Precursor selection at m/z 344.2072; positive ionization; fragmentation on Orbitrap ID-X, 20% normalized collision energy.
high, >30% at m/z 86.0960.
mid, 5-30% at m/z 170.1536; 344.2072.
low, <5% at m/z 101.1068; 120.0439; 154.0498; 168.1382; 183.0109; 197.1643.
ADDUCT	[M+H]+
FORMULA	C18H25N5O2
SMILES	n12ccccc1c(C(=O)N1CC3COCC3(CN(CC)CC)C1)nn2
